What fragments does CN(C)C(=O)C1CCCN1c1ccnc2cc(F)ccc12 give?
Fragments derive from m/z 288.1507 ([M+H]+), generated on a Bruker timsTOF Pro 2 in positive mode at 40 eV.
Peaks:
strong (30-100%): 161.0642; 187.0671 [C11H8FN2+]; 188.0746 [C11H9FN2+]. medium (5-30%): 147.0483 [C9H6FN+]; 174.0716 [C11H9FN+]; 175.0675 [C10H8FN2+]; 189.0828 [C11H10FN2+]; 215.0981 [C13H12FN2+]; 216.1045 [C13H13FN2+]; 288.1507 [C16H19FN3O+]. weak (0-5%): 126.0916 [C7H12NO+]; 201.0826 [C12H10FN2+]; 243.0939 [C14H12FN2O+].
Collision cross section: 162.1
